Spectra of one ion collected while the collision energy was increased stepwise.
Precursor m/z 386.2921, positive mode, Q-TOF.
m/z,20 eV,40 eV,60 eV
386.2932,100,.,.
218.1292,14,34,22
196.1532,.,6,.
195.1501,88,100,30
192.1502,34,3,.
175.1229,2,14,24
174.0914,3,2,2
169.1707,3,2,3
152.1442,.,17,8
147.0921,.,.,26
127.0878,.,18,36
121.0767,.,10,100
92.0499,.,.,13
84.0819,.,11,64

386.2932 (C22H36N5O+) rules the low-energy spectrum, and 121.0767 (C7H9N2+) rules the high-energy one.
1. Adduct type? [M+H]+
2. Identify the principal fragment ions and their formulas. 218.1292 C12H16N3O+, 195.1501 C11H19N2O+, 192.1502 C11H18N3+, 175.1229 C11H15N2+, 152.1442 C10H18N+, 147.0921 C9H11N2+, 127.0878 C6H11N2O+, 121.0767 C7H9N2+
3. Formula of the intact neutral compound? C22H35N5O
4. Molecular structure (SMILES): C1CC(NC(=O)NC2CCN(C3CCCC3)CC2)CCN1c1ccc(C)cn1
